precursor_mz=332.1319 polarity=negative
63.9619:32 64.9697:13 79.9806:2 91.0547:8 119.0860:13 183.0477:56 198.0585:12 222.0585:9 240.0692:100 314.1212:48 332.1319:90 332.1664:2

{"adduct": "[M-H]-", "neutral_mass": "333.1399", "formula": "C18H23NO3S", "fragments": "314.1212 C18H20NO2S-, 240.0692 C11H14NO3S-, 222.0585 C11H12NO2S-, 198.0585 C9H12NO2S-, 183.0477 C9H11O2S-, 119.0860 C9H11-, 64.9697 HO2S-, 63.9619 O2S-", "groups": "alcohol; sulfonamide; benzene ring", "smiles": "Cc1cc(C)c(S(=O)(=O)NCC(O)Cc2ccccc2)cc1C", "instrument": "Orbitrap ID-X", "collision_energy": "merged NCE 20/30/60"}
